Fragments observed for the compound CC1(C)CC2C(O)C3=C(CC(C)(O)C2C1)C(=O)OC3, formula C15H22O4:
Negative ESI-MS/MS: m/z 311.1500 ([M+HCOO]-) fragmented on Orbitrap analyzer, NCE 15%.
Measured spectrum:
44.998:100[CHO2-] 265.143:30 311.148:14
